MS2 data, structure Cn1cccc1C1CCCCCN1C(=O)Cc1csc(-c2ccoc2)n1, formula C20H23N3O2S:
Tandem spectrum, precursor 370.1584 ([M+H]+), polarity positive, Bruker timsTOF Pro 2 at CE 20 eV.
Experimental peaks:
162.1283 100 C11H16N+
289.1011 23 C15H17N2O2S+
370.1592 16 C20H24N3O2S+
275.0856 5 C14H15N2O2S+
98.0971 4 C6H12N+
94.0658 3 C6H8N+
192.0121 3 C9H6NO2S+
164.0171 2 C8H6NOS+
